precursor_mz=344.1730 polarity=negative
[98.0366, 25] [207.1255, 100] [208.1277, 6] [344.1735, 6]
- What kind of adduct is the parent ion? [M-H]-
- Suggest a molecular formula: C17H23N5O3
- Suggested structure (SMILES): Cn1c(C2C(C3CC3)CCN2C(=O)NCCc2ccco2)n[nH]c1=O
- Instrument: Bruker timsTOF Pro 2
- Collision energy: stepped 20/40/60 eV
- Collision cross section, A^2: 182.7
